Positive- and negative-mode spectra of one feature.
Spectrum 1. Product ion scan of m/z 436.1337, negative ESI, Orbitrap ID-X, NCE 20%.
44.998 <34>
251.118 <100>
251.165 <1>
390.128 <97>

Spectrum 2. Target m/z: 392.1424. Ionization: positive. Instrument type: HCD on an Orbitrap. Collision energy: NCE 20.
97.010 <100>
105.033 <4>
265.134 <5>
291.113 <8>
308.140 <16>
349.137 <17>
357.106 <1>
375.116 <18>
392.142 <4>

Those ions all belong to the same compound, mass 391.1355 from 436.1337 as [M+HCOO]-; 391.1351 from 392.1424 as [M+H]+.
FORMULA: C22H21N3O2S
FRAGMENTS: from the [M+HCOO]- precursor, 390.128 C22H20N3O2S-, 251.118 C16H15N2O-
SMILES: O=C(NCc1cccs1)Nc1ccc2c(c1)N(C(=O)c1ccccc1)CCC2
